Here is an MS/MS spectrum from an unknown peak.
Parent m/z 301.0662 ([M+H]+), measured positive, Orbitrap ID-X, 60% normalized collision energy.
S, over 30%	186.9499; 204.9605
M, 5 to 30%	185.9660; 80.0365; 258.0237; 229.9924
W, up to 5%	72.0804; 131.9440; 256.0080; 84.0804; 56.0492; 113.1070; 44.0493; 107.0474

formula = C11H17BrN4O
smiles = CCN1CCN(C(=O)c2nn(C)cc2Br)CC1
